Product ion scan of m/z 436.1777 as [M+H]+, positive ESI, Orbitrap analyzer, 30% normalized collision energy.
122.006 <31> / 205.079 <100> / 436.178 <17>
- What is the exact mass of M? 435.1705
- Based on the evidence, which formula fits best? C21H24F3N5S
- SMILES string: c1(C#N)ccc(CN2CCC(N3CCN(c4cccc(C(F)(F)F)n4)CC3)CC2)s1
